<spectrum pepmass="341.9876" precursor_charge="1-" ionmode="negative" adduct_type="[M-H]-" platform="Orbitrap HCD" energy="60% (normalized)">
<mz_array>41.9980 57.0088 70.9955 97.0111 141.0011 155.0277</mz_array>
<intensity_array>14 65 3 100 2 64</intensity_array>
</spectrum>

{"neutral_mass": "342.9949", "diagnostic_ions": "41.9980 = cyanate", "formula": "C13H11Cl2N3O2S", "rdbe": "9", "smiles": "Cc1ccsc1C(=O)NNC(=O)Nc1ccc(Cl)c(Cl)c1"}
